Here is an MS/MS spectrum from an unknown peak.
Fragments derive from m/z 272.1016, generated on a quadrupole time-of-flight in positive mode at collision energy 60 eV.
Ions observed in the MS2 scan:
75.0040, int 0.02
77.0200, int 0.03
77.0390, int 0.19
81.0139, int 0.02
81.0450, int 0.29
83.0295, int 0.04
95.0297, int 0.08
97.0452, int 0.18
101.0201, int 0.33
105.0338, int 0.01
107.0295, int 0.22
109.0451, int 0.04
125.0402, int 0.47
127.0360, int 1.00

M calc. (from [M+H]+): 272.1016 - 1.0073 = 271.0943 Da
Formula: C12H12F3N3O, +4.0 ppm, RDBE 7 (one of 25 candidates at 10 ppm).
Candidate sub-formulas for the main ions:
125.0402 C7H6FO+, loss of C5H7F2N3
107.0295 C7H4F+, loss of C5H9F2N3O
97.0452 C6H6F+, loss of C6H7F2N3O
81.0450 C4H5N2+, loss of C8H8F3NO
77.0390 C6H5+, loss of C6H8F3N3O; phenyl
Interpreted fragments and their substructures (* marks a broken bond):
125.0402 *Cc1c(F)cccc1O*
107.0295 *Cc1c(*)cccc1F
97.0452 *c1cccc(F)c1*
81.0450 *Cc1cc[nH]n1
Compound: Fc1cccc(OC(F)F)c1CNCc1cc[nH]n1; Formula: C12H12F3N3O
